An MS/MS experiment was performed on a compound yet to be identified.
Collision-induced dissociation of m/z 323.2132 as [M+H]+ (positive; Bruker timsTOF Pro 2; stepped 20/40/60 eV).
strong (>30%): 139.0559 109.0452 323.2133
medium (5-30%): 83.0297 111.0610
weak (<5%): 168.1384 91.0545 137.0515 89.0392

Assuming [M+H]+, subtracting the adduct gives 323.2132 - 1.0073 = 322.2059 Da for the neutral.
16 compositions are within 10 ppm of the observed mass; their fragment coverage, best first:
C18H27FN2O2 +0.8 ppm, 100%
C21H26N2O +4.4 ppm, 53%
C14H23FN8 +9.2 ppm, 49%
C11H27FN8S -1.3 ppm, 10%
C11H24F2N8O +5.6 ppm, 10%
m/z 109.0452 -> C7H6F+ (from C18H27FN2O2); no match within C21H26N2O.
C18H27FN2O2 accounts for the largest share of fragment intensity and is selected (+0.8 ppm, RDBE 6).
Main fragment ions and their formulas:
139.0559 C8H8FO+, loss of C10H20N2O
111.0610 C7H8F+, loss of C11H20N2O2
109.0452 C7H6F+, loss of C11H22N2O2; fluorobenzyl
83.0297 C5H4F+, loss of C13H24N2O2
Fragment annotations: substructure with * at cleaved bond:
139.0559 *Cc1cc(F)ccc1OC
111.0610 *Cc1cc(F)ccc1*
109.0452 *Cc1cc(F)ccc1*
Everything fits 1-(4-{[(5-fluoro-2-methoxyphenyl)methyl]amino}piperidin-1-yl)-2,2-dimethylpropan-1-one, C18H27FN2O2, SMILES COc1ccc(F)cc1CNC1CCN(C(=O)C(C)(C)C)CC1.
